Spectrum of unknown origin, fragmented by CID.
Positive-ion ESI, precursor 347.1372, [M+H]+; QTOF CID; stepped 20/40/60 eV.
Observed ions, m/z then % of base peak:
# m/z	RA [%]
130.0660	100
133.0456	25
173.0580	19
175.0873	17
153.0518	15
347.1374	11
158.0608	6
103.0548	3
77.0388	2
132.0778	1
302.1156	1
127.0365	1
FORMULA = C19H17F3N2O
RDBE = 11
SMILES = CC(NC(=O)Cc1c[nH]c2ccccc12)c1ccc(C(F)(F)F)cc1
